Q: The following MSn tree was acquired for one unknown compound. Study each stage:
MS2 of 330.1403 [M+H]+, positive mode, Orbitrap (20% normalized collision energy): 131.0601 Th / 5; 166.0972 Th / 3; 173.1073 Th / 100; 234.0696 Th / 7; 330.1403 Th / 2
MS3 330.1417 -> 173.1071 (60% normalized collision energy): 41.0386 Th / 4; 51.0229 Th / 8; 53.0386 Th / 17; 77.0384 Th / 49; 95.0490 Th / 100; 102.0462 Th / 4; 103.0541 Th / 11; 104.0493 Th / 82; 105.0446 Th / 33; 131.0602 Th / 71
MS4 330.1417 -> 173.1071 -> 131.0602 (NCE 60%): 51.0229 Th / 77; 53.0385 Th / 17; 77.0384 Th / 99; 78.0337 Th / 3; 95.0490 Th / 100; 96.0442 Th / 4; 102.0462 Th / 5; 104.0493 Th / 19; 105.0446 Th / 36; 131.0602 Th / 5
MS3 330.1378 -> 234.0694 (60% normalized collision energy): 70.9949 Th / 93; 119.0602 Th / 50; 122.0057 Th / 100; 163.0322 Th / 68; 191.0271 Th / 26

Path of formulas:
C18H18F2N3O+ -(C7H5F2NO)-> C11H13N2+ -(C3H6)-> C8H7N2+
1. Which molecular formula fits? C18H17F2N3O
2. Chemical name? 3,4-DIFLUORO-N-{[1-(PROPAN-2-YL)-1H-INDAZOL-3-YL]METHYL}BENZAMIDE
3. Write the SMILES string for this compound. CC(C)n1nc(CNC(=O)c2ccc(F)c(F)c2)c2ccccc21
